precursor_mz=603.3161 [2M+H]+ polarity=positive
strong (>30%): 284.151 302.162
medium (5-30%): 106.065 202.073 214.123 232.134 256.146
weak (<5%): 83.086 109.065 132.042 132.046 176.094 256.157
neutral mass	301.1539
formula	C15H19N5O2
fragments	302.162 C15H20N5O2+, 284.151 C15H18N5O+, 214.123 C14H16NO+
groups	amide, alcohol, benzene ring
smiles	O=C(Nc1ccc(Cc2nnn[nH]2)cc1)C1(O)CCCCC1
instrument	Bruker timsTOF Pro 2
collision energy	stepped 20/40/60 eV
ccs	249.4
